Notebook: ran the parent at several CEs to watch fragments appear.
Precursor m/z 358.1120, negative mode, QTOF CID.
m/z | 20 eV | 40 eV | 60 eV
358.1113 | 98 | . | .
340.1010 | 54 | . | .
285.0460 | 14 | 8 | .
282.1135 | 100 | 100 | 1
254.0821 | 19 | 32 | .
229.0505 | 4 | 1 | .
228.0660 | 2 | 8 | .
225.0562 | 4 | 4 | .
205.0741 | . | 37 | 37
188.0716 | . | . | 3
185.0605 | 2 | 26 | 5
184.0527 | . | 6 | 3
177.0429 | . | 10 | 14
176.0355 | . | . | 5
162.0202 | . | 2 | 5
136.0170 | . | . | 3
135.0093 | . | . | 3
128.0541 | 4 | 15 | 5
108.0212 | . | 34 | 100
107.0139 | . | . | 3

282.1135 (C17H16NO3-) rules the low-energy spectrum, and 108.0212 (C6H4O2-) rules the high-energy one.
adduct: [M-H]-
fragments: 340.1010 C19H18NO3S-, 285.0460 C15H11NO3S-, 282.1135 C17H16NO3-, 254.0821 C15H12NO3-, 205.0741 C11H11NO3-, 185.0605 C12H9O2-, 177.0429 C9H7NO3-, 128.0541 C6H10NS-
formula: C19H21NO4S
smiles: CC1(C)CN(C(=O)c2cc(Oc3ccccc3)ccc2O)CCS1=O
